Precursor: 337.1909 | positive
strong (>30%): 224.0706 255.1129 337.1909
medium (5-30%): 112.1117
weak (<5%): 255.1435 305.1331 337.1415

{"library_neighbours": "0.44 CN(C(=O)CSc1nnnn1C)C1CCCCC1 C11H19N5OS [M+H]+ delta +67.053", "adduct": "[M+H]+", "candidate_formulas": "C21H24N2O2 (-0.5 ppm), C12H26FN6O2P (-0.8 ppm), C13H26ClFN6O (-1.3 ppm), C15H30Cl2N4 (-3.4 ppm), C16H24F4N2O (+3.4 ppm); 15 CHNOPSFCl formulas within 5 ppm", "formula": "C21H24N2O2", "fragments": "255.1129 C15H15N2O2+; 224.0706 C14H10NO2+; 112.1117 C7H14N+", "smiles": "CN(C(=O)c1cccc(NC(=O)c2ccccc2)c1)C1CCCCC1", "instrument": "Orbitrap ID-X", "collision_energy": "20% (normalized)"}
